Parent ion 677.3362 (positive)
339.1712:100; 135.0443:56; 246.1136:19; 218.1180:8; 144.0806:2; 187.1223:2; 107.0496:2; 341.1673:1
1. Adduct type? [2M+H]+
2. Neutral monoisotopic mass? 338.1630
3. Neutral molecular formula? C20H22N2O3
4. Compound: 1-(3-methoxybenzoyl)-N-phenylpiperidine-4-carboxamide
5. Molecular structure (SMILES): COc1cccc(C(=O)N2CCC(C(=O)Nc3ccccc3)CC2)c1
6. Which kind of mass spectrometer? Bruker timsTOF Pro 2
7. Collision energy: stepped 20/40/60 eV
8. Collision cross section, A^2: 274.1
